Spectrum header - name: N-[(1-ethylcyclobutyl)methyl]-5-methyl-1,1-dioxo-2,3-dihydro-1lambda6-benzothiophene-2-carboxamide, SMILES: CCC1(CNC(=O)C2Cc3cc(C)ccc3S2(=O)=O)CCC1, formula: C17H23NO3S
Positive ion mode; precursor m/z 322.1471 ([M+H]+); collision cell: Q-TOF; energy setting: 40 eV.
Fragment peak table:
{mz 91.055; y 21 / mz 97.102; y 3 / mz 115.055; y 26 / mz 117.070; y 76 / mz 125.042; y 15 / mz 135.026; y 3 / mz 145.065; y 100 / mz 148.035; y 2 / mz 153.038; y 3 / mz 181.033; y 8 / mz 209.028; y 33}
CCS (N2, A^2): 177.3
